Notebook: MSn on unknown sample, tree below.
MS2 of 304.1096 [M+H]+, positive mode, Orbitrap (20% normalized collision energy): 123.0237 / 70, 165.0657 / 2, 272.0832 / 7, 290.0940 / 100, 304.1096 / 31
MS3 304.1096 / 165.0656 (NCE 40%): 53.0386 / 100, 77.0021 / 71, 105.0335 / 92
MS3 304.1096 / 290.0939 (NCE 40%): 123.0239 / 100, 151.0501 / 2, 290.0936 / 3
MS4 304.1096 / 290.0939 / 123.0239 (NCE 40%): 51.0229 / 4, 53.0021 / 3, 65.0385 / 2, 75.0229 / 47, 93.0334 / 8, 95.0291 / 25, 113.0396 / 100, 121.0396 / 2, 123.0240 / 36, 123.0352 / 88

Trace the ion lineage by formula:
C15H15FN3O3+, minus C7H6FNO gives C8H9N2O2+
C15H15FN3O3+, minus CH2 gives C14H13FN3O3+, minus C7H9N3O2 gives C7H4FO+
What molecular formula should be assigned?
C15H14FN3O3
Top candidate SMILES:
C1Cc2[nH]nc(C(=O)OC)c2CN1C(=O)c1ccccc1F
